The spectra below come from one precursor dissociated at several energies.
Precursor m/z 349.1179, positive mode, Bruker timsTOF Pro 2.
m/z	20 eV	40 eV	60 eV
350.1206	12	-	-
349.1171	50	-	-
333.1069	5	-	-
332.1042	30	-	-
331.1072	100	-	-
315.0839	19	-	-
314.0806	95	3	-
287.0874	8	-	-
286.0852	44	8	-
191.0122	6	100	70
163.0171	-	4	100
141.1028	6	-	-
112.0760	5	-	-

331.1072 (C15H15F4N2O2+) is most intense at low collision energy but is overtaken by 163.0171 (C7H3F4+) at high collision energy.
Q: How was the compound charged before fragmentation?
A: [M+H]+
Q: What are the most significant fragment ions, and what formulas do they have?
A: 331.1072 C15H15F4N2O2+; 314.0806 C15H12F4NO2+; 286.0852 C14H12F4NO+; 163.0171 C7H3F4+
Q: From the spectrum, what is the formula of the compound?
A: C15H16F4N2O3
Q: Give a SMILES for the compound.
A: NC(=O)CC1(O)CCCN(C(=O)c2cc(F)cc(C(F)(F)F)c2)C1
